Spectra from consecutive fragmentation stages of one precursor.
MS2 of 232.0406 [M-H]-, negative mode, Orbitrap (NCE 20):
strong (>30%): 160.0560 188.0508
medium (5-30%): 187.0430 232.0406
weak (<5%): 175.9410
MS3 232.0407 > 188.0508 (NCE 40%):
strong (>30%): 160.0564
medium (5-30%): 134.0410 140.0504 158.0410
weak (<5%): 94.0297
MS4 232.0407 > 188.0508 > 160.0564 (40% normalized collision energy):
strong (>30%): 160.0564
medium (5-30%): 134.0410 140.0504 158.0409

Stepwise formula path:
C12H7FNO3- -(CO2)-> C11H7FNO- -(CO)-> C10H7FN-
1. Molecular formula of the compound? C12H8FNO3
2. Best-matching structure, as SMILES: c1cc(C(=O)O)cn(-c2ccc(F)cc2)c1=O
